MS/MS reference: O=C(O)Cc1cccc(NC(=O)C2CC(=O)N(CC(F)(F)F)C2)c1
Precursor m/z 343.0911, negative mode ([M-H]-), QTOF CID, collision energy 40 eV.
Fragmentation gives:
130.0438:0.040
160.0193:0.092
160.0218:0.079 [C6H4F2NO2-]
160.0754:0.471 [C10H10NO-]
172.0182:0.122
180.0248:0.124
188.0713:1.000 [C11H10NO2-]
299.1018:0.046 [C14H14F3N2O2-]
CCS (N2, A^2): 178.8
